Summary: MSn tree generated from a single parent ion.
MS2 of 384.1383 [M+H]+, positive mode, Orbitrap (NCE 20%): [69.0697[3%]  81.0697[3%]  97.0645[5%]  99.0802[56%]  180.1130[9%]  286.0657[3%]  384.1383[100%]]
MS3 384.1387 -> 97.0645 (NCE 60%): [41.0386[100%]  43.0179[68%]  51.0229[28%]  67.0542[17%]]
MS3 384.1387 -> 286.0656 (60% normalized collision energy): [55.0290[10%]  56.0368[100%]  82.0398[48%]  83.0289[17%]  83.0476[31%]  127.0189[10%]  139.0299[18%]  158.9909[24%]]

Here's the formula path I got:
C17H23FN3O4S+ -(C11H14FN3O3S)-> C6H9O+
C17H23FN3O4S+ -(C6H10O)-> C11H13FN3O3S+
{"formula": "C17H22FN3O4S", "smiles": "CCOc1ccc(S(=O)(=O)Nc2cnn(CC3CCOCC3)c2)cc1F"}
